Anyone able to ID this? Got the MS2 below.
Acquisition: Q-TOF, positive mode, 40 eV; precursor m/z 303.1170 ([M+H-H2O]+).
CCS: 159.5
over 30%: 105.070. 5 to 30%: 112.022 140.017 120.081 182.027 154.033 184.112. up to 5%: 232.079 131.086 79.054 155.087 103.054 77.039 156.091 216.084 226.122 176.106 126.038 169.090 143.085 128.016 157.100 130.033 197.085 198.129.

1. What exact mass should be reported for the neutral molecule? 320.1195
2. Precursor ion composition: C16H19N2O2S+
3. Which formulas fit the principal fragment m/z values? 140.017 C6H6NOS+; 112.022 C5H6NS+; 105.070 C8H9+
4. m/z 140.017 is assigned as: C6H6NOS+
5. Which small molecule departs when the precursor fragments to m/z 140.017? C10H13NO
6. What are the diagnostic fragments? 77.039 = phenyl
7. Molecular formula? C16H20N2O3S
8. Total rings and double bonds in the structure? 8
9. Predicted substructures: amide; alcohol; benzene ring; thiazole
10. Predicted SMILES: Cc1sc(=O)n(CCC(=O)NCc2cccc(CO)c2)c1C
